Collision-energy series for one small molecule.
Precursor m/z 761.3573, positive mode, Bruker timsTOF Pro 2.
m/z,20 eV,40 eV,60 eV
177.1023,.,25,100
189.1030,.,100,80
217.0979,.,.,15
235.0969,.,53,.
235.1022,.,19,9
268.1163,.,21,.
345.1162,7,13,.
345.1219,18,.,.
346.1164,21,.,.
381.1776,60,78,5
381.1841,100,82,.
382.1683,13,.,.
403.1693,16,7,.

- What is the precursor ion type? [2M+H]+
- Major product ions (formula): 345.1219 C21H17N2O3+; 189.1030 C11H13N2O+
- Proposed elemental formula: C22H24N2O4
- Top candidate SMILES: CC1(C)Cc2cccc(OCC(=O)Nc3cccc(N4CCCC4=O)c3)c2O1
